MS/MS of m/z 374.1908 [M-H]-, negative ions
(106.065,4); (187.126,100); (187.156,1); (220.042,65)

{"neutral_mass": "375.1980", "formula": "C20H29N3O2S", "smiles": "c1(C)cccc(NC(=O)CC2SC(=NCCCC)N(CCCC)C2=O)c1", "instrument": "Orbitrap ID-X", "collision_energy": "20% (normalized)"}
